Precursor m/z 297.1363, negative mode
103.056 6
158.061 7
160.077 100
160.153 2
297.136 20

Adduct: [M-H]-
Formula: C16H18N4O2
Fragments: 160.077 C10H10NO-, 158.061 C10H8NO-, 103.056 C8H7-
Smiles: CCn1nccc1NC(=O)C1CN(C)C(=O)c2ccccc21
Instrument: Bruker timsTOF Pro 2
Collision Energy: 20 eV
Ccs: 172.0
